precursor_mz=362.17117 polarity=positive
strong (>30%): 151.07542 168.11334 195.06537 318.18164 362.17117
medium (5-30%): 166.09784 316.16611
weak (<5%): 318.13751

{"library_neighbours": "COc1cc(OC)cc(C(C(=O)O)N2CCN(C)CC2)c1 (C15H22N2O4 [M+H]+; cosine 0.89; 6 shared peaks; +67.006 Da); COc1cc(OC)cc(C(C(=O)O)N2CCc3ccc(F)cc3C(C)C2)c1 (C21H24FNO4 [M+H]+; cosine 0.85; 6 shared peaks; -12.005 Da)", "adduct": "[M+H]+", "candidate_formulas": "C18H23N3O5 (+0.3 ppm), C19H27N3S2 (-2.1 ppm), C13H23F4N3O4 (+3.9 ppm); 32 CHNOPSFCl formulas within 5 ppm", "formula": "C18H23N3O5", "precursor_ion": "C18H24N3O5+", "fragments": "318.18164 C17H24N3O3+; 195.06537 C10H11O4+; 151.07542 C9H11O2+", "smiles": "C1CCN(C(C(=O)O)c2cc(OC)cc(OC)c2)CC1c1nc(C)no1", "name": "2-(3,5-dimethoxyphenyl)-2-[3-(3-methyl-1,2,4-oxadiazol-5-yl)piperidin-1-yl]acetic acid", "instrument": "Orbitrap ID-X", "collision_energy": "NCE 20%"}
